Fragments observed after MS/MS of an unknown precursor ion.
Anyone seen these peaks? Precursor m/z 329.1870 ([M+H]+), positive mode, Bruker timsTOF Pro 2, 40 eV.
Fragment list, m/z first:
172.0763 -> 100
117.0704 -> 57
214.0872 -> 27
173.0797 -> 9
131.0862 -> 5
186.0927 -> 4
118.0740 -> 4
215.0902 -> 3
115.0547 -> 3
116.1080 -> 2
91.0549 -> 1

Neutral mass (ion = [M+H]+): 329.1870 - 1.0073 = 328.1797 Da.
38 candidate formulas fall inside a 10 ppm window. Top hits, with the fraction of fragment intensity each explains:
C19H24N2O3 +3.1 ppm, 91%
C9H22F2N8O3 +4.4 ppm, 67%
C19H24F4 -5.1 ppm, 31%
C13H25N6O2P +6.3 ppm, 35%
C12H21FN8O2 +7.8 ppm, 45%
Fragment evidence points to C19H24N2O3; deviation +3.1 ppm, 9 rings plus double bonds.
Interpretation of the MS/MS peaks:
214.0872 C13H12NO2+, loss of C6H13NO
186.0927 C12H12NO+, loss of C7H13NO2
172.0763 C11H10NO+, loss of C8H15NO2
Fragment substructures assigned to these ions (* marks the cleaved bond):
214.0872 *C(=O)CCc1ncc(-c2ccc(C)cc2)o1
186.0927 *CCc1ncc(-c2ccc(C)cc2)o1
172.0763 *Cc1ncc(-c2ccc(C)cc2)o1
Spectrum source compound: Cc1ccc(-c2cnc(CCC(=O)N3CC(C)OCC3C)o2)cc1, C19H24N2O3.
